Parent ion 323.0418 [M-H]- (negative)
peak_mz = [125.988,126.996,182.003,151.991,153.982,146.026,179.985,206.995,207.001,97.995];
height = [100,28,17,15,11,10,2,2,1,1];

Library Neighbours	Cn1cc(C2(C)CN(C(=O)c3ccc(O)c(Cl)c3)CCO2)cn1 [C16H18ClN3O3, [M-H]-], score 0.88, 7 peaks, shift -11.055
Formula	C12H12ClF3N2O3
Precursor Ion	C12H11ClF3N2O3-
Smiles	CN(CC(F)(F)F)C(=O)CNC(=O)c1ccc(O)c(Cl)c1
Instrument	Bruker timsTOF Pro 2
Collision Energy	60 eV
Ccs	171.3
